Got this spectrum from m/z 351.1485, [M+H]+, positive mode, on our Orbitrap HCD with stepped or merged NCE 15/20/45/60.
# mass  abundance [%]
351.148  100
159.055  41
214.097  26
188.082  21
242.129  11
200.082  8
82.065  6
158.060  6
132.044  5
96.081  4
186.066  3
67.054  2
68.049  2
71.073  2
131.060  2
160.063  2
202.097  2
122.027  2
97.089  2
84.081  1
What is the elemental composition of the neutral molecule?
C16H22N4O3S
Can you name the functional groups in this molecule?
aniline nitrogen; sulfonamide; benzene ring; piperidine; pyrimidine
Best-matching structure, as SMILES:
CN(C1CCCN(c2nc3ccccc3c(=O)n2C)C1)S(C)(=O)=O
